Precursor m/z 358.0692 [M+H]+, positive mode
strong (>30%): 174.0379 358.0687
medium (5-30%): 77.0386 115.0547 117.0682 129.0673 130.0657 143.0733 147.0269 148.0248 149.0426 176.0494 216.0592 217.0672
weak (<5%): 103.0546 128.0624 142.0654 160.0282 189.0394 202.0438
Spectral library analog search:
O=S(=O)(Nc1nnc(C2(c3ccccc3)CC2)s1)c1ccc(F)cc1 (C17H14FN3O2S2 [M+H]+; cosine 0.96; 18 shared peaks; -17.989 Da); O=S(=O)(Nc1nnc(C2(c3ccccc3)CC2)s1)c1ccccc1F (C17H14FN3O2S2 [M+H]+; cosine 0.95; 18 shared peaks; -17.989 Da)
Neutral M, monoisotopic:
357.0606
Candidate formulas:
C9H19F3NO6PS (-1.0 ppm), C17H15N3O2S2 (+3.8 ppm), C10H12FN9OS2 (+8.1 ppm), C9H14ClF2N7O2S (+9.2 ppm); 124 CHNOPSFCl formulas within 10 ppm
State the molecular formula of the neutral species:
C17H15N3O2S2
Formula, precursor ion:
C17H16N3O2S2+
Fragmentation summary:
216.0592 C11H10N3S+; 202.0438 C10H8N3S+; 115.0547 C9H7+; 103.0546 C8H7+; 77.0386 C6H5+
Which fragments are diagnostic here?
77.0386 = phenyl
Write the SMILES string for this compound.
O=S(=O)(Nc1nnc(C2(c3ccccc3)CC2)s1)c1ccccc1
Putative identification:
N-[5-(1-phenylcyclopropyl)-1,3,4-thiadiazol-2-yl]benzenesulfonamide
Instrument:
Bruker timsTOF Pro 2
Collision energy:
20/40/60 eV combined
Collision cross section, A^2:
182.5
